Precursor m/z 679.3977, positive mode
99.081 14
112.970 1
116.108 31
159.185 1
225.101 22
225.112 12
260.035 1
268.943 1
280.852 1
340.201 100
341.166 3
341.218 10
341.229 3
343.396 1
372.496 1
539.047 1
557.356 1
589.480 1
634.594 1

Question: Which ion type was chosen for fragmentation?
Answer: [2M+H]+
Question: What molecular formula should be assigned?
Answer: C20H25N3O2
Question: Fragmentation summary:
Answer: 340.201 C20H26N3O2+, 225.101 C14H13N2O+, 116.108 C6H14NO+
Question: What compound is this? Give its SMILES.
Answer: CC(NC(=O)NC(C)C1CCCO1)c1ccc(-c2cccnc2)cc1
Question: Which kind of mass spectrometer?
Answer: Bruker timsTOF Pro 2
Question: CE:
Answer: 40 eV
Question: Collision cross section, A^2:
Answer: 266.7
